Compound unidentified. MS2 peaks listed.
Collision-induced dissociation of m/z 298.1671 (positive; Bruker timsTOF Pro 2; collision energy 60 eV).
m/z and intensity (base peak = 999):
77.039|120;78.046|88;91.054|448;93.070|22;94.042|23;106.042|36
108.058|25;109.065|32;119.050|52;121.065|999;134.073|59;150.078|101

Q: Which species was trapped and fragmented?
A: [M+H]+
Q: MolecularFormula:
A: C16H19N5O
Q: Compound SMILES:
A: CCC(Nc1ccc2nnc(C)n2n1)c1ccc(OC)cc1
